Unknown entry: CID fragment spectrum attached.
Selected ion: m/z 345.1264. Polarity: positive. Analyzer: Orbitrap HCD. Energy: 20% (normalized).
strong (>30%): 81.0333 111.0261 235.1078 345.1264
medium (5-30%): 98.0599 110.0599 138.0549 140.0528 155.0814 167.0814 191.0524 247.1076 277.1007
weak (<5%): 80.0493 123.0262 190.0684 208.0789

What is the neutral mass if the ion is [M+H]+? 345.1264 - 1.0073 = 344.1191 Da.
Of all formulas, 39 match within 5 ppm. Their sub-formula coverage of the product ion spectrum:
C18H20N2O3S -1.0 ppm, 100%
C9H22FN6O3PS -1.3 ppm, 100%
C11H20N8OS2 -3.0 ppm, 94%
C11H17FN8O2S +3.5 ppm, 100%
C15H21FN2O4S -4.3 ppm, 100%
Tied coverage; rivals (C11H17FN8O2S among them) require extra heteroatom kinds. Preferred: C18H20N2O3S, -1.0 ppm, RDBE 10.
Which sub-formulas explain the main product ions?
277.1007 C14H17N2O2S+, loss of C4H4O
247.1076 C13H15N2O3+, loss of C5H6S
235.1078 C12H15N2O3+, loss of C6H6S
191.0524 C11H11OS+, loss of C7H10N2O2
138.0549 C7H8NO2+, loss of C11H13NOS
111.0261 C6H7S+, loss of C12H14N2O3
110.0599 C6H8NO+, loss of C12H13NO2S
98.0599 C5H8NO+, loss of C13H13NO2S
81.0333 C5H5O+, loss of C13H16N2O2S
Fragment-to-structure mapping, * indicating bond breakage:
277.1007 *CN(CCc1cccs1)C(=O)Cc1c(C)noc1C
247.1076 *CN(Cc1ccoc1)C(=O)Cc1c(C)noc1C
235.1078 *N(Cc1ccoc1)C(=O)Cc1c(C)noc1C
138.0549 *C(=O)Cc1c(C)noc1C
The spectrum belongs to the C18H20N2O3S compound Cc1noc(C)c1CC(=O)N(CCc1cccs1)Cc1ccoc1.
